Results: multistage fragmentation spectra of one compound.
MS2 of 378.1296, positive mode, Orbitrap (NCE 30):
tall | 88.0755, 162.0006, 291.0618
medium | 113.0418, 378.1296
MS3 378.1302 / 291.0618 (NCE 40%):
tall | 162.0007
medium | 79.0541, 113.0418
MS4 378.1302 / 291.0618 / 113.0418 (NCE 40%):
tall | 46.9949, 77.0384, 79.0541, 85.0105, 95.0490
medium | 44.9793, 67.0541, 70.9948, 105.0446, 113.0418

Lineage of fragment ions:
C18H24N3O2S2+, minus C4H9NO gives C14H15N2OS2+, minus C8H6N2OS gives C6H9S+
{"adduct": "[M+H]+", "formula": "C18H23N3O2S2", "smiles": "O=C(NCC1(N2CCOCC2)CCSCC1)c1ccc2ncsc2c1"}
